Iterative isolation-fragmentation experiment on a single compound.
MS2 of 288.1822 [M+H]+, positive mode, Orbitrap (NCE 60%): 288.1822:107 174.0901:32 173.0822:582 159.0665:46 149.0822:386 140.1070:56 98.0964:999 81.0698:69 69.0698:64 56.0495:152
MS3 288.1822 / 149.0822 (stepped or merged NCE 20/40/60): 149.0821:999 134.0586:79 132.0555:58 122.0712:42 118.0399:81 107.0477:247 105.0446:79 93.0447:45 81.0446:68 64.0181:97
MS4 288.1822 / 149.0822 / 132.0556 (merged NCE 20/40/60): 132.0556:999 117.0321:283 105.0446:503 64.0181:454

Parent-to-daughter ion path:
C15H22N5O+, minus C8H13NO gives C7H9N4+, minus H3N gives C7H6N3+
Q: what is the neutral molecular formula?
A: C15H21N5O
Q: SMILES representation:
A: C(C)(=O)N1CCC(C)C(N(C)c2ncnc3[nH]ccc23)C1
